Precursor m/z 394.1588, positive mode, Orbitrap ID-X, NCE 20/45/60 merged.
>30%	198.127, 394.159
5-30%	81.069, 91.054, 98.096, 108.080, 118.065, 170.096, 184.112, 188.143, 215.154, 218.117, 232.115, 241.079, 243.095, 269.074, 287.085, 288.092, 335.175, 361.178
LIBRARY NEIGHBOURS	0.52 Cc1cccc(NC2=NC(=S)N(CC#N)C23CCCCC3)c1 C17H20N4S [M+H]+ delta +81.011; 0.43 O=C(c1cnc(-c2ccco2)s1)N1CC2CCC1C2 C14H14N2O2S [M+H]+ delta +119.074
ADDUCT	[M+H]+
CANDIDATE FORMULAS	C15H23N9S2 (-0.7 ppm), C18H26ClF2NO4 (-0.8 ppm), C22H23N3O2S (+1.1 ppm); 57 CHNOPSFCl formulas within 5 ppm
FORMULA	C22H23N3O2S
FRAGMENTS	288.092 C15H16N2O2S+, 287.085 C15H15N2O2S+, 243.095 C14H15N2S+, 218.117 C13H16NO2+, 215.154 C14H19N2+, 108.080 C7H10N+, 91.054 C7H7+, 81.069 C6H9+
SMILES	Cc1cccc(NC2=NC(=S)N(c3cccc(C(=O)O)c3)C23CCCCC3)c1
